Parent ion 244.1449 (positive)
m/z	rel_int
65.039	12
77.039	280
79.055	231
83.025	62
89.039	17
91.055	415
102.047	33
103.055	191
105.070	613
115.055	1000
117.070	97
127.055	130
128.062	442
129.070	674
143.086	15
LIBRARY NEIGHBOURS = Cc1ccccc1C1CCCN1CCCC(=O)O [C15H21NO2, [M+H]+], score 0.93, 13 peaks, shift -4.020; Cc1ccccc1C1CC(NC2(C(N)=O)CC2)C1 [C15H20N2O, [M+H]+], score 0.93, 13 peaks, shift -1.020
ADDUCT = [M+H]+
NEUTRAL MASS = 243.1372
FORMULA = C14H17N3O
SMILES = Cc1nnc(N2CCCC2c2ccccc2C)o1
NAME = 2-methyl-5-[2-(2-methylphenyl)pyrrolidin-1-yl]-1,3,4-oxadiazole
INSTRUMENT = Bruker timsTOF Pro 2
COLLISION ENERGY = 60 eV
CCS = 153.8
